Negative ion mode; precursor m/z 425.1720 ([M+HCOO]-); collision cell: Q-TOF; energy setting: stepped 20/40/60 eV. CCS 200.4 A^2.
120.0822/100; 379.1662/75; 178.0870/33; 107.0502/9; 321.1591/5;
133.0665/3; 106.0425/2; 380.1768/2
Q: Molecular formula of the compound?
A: C22H24N2O4
Q: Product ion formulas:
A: 379.1662 C22H23N2O4-; 178.0870 C10H12NO2-; 120.0822 C8H10N-
Q: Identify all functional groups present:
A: amide; benzene ring; furan
Q: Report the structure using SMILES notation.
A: CNC(=O)COc1cccc(CC(=O)NC(C)c2oc3ccccc3c2C)c1
